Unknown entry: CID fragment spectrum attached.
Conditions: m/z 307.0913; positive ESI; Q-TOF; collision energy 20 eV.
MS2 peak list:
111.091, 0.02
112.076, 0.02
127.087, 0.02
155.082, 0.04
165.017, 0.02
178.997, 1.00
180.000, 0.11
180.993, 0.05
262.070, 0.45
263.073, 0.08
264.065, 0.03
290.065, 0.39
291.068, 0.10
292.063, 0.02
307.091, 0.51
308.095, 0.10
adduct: [M+H]+
formula: C15H15FN2O2S
smiles: NC(=O)C1CCN(C(=O)c2cc3c(F)cccc3s2)CC1
